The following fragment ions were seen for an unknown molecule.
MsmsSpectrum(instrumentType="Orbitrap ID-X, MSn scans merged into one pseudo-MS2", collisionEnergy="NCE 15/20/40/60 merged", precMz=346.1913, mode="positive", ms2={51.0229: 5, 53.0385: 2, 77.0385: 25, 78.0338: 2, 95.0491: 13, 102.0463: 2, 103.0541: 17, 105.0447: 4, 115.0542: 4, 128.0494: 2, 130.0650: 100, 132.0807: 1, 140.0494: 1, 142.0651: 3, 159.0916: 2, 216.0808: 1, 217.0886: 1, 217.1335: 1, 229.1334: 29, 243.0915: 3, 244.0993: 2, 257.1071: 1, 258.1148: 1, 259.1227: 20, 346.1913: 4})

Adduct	[M+H]+
Formula	C22H23N3O
Smiles	CCCC(=O)N(Cc1cccc2[nH]ccc12)Cc1cccc2[nH]ccc12
Name	N,N-bis(1H-indol-4-ylmethyl)butanamide
